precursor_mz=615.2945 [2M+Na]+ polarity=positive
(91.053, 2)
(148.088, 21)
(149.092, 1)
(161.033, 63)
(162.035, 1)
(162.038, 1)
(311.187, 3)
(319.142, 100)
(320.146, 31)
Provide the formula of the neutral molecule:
C18H20N2O2
Inferred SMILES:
O=C(Cc1ccon1)N1CC2CCCCC21c1ccccc1
Proposed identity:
2-(1,2-oxazol-3-yl)-1-{6-phenyl-7-azabicyclo[4.2.0]octan-7-yl}ethan-1-one
Instrument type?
Bruker timsTOF Pro 2
Which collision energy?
60 eV
Collision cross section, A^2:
243.6
